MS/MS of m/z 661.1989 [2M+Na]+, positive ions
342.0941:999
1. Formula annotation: C17H18FNO2S
2. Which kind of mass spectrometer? Bruker timsTOF Pro 2
3. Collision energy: 20 eV
4. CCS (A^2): 236.2
